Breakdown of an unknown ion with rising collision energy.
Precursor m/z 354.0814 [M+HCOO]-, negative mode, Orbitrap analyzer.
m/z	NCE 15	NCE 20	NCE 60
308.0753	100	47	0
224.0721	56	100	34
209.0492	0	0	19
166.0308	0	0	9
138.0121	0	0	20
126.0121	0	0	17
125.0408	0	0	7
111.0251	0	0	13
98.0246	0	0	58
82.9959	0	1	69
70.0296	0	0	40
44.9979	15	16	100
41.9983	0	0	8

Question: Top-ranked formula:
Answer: C15H16FNO3S
Question: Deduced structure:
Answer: COc1ccc(C(=O)NCC(C)(O)c2cccs2)cc1F
